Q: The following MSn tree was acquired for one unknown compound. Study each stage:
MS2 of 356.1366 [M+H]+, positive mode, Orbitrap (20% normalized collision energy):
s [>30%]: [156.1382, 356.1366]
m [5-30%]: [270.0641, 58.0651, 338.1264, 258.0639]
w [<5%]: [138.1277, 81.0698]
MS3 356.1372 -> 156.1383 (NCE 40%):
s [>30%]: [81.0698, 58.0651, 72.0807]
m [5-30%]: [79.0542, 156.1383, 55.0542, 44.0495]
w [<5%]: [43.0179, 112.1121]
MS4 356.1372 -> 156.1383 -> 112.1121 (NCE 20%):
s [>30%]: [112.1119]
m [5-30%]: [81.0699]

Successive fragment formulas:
C16H23ClN3O4+ -(C7H5ClN2O3)-> C9H18NO+ -(C2H4O)-> C7H14N+
Which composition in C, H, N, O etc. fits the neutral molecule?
C16H22ClN3O4
Tentative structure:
CC(C(=O)Nc1cc([N+](=O)[O-])ccc1Cl)N(C)CC1CCCC1O
